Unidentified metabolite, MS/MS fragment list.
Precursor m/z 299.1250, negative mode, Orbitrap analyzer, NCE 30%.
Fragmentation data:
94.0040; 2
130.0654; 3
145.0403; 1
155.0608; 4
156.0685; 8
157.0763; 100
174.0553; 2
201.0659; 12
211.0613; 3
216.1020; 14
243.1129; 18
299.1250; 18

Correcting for [M-H]-, the parent compound comes out at 299.1250 + 1.0073 = 300.1323 Da.
At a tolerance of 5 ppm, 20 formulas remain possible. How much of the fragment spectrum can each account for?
C7H21FN8S2 +2.7 ppm, 73%
C14H16N6O2 -4.0 ppm, 100%
C14H21FN2O2S +5.0 ppm, 77%
Peak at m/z 211.0613: consistent with C11H7N4O- from C14H16N6O2, impossible for C14H21FN2O2S.
best_formula=C14H16N6O2 ppm_error=-4.0 rdbe=10
Going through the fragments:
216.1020 C13H14NO2-, loss of CHN5
211.0613 C11H7N4O-, loss of C3H8N2O
157.0763 C10H9N2-, loss of C4H6N4O2
156.0685 C10H8N2-, loss of C4H7N4O2
155.0608 C10H7N2-, loss of C4H8N4O2
130.0654 C9H8N-, loss of C5H7N5O2
Q: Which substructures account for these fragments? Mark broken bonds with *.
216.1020 *C(C)=C(C(=O)OC(C)C)C(*)c1cccnc1
Top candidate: isopropyl 5-methyl-7-(3-pyridinyl)-4,7-dihydrotetraazolo[1,5-a]pyrimidine-6-carboxylate, C14H16N6O2, SMILES CC1=C(C(=O)OC(C)C)C(c2cccnc2)n2nnnc2N1
Exact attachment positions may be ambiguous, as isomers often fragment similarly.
